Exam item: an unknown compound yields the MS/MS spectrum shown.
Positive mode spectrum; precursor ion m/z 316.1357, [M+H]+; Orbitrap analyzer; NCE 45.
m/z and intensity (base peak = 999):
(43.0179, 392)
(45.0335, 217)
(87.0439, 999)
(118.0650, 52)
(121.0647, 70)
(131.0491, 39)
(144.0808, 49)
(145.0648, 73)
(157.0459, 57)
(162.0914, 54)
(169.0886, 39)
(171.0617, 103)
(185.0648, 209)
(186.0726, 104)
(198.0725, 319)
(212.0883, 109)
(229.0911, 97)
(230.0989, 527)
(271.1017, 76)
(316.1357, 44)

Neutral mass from [M+H]+: 316.1357 - 1.0073 = 315.1284 Da.
Mass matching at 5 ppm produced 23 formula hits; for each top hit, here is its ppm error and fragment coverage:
C15H19F2NO4 +0.7 ppm, 99%
C10H25N3O4S2 -0.7 ppm, 91%
C9H21N3O9 +2.0 ppm, 90%
C9H20F2N5O3P +3.9 ppm, 87%
C15H19F2NO4 was retained as the molecular formula: +0.7 ppm, RDBE 6, best fragment agreement.
So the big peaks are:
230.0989 C11H14F2NO2+, loss of C4H6O2
212.0883 C11H12F2NO+, loss of C4H8O3
198.0725 C10H10F2NO+, loss of C5H10O3
185.0648 C9H9F2NO+, loss of C6H11O3
87.0439 C4H7O2+, loss of C11H13F2NO2
45.0335 C2H5O+, loss of C13H15F2NO3
43.0179 C2H3O+, loss of C13H17F2NO3
Parts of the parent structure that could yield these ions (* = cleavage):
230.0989 *N1CCOC(c2ccc(OC(F)F)cc2)C1
87.0439 *CCCC(=O)O
Correct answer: O=C(O)CCCN1CCOC(c2ccc(OC(F)F)cc2)C1 with formula C15H19F2NO4
